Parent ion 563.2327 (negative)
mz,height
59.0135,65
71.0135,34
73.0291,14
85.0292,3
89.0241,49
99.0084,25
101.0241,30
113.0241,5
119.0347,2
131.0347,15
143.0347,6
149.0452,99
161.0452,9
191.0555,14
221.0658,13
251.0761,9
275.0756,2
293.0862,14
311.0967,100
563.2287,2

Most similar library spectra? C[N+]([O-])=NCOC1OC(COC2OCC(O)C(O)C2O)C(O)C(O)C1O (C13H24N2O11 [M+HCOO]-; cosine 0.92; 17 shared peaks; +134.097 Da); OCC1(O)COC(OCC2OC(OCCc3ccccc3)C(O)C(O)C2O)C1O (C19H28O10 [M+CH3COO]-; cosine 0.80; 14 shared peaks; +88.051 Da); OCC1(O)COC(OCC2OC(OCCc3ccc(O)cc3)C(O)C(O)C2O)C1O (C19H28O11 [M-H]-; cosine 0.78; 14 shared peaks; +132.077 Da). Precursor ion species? [M+HCOO]-. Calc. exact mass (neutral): 518.2363. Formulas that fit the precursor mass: C30H27FN8 (+0.4 ppm), C22H31FN10O2S (+1.7 ppm), C23H39ClF4N2O2S (-2.3 ppm), C24H38O12 (-3.5 ppm), C24H29F3N8O2 (-4.0 ppm); 150 CHNOPSFCl formulas within 5 ppm. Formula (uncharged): C24H38O12. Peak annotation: 311.0967 C11H19O10-; 149.0452 C5H9O5-; 131.0347 C5H7O4-; 101.0241 C4H5O3-; 99.0084 C4H3O3-; 89.0241 C3H5O3-; 71.0135 C3H3O2-; 59.0135 C2H3O2-. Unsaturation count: 6. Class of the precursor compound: Lipids and lipid-like molecules > Prenol lipids > Terpene glycosides. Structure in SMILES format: CC(=O)C=C=C1C(C)(C)CC(O)CC1(C)OC1OC(COC2OCC(O)(CO)C2O)C(O)C(O)C1O. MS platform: Orbitrap ID-X. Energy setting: NCE 15/20/60 merged.
